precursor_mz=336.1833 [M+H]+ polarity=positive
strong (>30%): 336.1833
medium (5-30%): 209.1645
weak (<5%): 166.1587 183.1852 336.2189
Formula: C18H26ClN3O
Groups: tertiary amine; urea; benzene ring; piperidine; aryl chloride
Smiles: O=C(NCC1CCN(C2CCCC2)CC1)Nc1ccccc1Cl
Instrument: Orbitrap ID-X
Collision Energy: NCE 20%
